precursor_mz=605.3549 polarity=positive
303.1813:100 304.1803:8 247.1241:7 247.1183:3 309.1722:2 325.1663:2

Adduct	[2M+H]+
Formula	C16H22N4O2
Fragments	303.1813 C16H23N4O2+, 247.1183 C12H15N4O2+
Smiles	CC(C)(C)N1CC(C(=O)Nc2nccnc2C2CC2)CC1=O
Instrument	Bruker timsTOF Pro 2
Collision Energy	20 eV
